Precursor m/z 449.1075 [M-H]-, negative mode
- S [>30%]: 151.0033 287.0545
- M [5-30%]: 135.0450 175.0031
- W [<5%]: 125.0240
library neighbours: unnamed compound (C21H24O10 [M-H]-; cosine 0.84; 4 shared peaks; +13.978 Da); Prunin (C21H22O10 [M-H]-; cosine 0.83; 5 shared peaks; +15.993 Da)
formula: C21H22O11
name: Eriodictyol-7-O-glucoside
smiles: O=C1CC(c2ccc(O)c(O)c2)Oc2cc(OC3OC(CO)C(O)C(O)C3O)cc(O)c21
reported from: Viscum coloratum, Viscum articulatum and 4 more
instrument: Orbitrap ID-X
collision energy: 30% (normalized)
